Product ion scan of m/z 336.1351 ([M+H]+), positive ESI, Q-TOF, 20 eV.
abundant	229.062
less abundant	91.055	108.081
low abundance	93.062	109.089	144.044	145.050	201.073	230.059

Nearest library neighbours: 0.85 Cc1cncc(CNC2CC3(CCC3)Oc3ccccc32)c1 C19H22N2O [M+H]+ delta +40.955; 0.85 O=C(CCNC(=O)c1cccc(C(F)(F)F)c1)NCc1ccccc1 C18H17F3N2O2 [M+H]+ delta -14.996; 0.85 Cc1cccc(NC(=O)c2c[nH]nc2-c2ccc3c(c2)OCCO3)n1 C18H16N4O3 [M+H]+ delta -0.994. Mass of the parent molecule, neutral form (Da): 335.1270. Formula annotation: C19H17N3O3. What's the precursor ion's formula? C19H18N3O3+. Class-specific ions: 91.055 = benzyl/tropylium. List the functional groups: amide, benzene ring. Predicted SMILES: Cc1cc(C(=O)Nc2ccccc2C(=O)NCc2ccccc2)on1.
